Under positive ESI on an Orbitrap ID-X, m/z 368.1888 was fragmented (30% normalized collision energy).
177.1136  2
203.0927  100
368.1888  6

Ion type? [M+H]+. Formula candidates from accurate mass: C17H23F2N5O2 (-1.2 ppm), C20H22FN5O (+1.9 ppm), C12H29N7O2S2 (-2.4 ppm), C16H30FNO5S (-3.7 ppm), C14H24F3N5O3 (-4.4 ppm); 24 CHNOPSFCl formulas within 5 ppm. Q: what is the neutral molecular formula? C20H22FN5O. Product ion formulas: 203.0927 C10H11N4O+. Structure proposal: CC(C)c1nnc2ccc(NC(=O)NC3CC(c4cccc(F)c4)C3)cn12. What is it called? 1-[3-(propan-2-yl)-[1,2,4]triazolo[4,3-a]pyridin-6-yl]-3-[(1r,3r)-3-(3-fluorophenyl)cyclobutyl]urea.
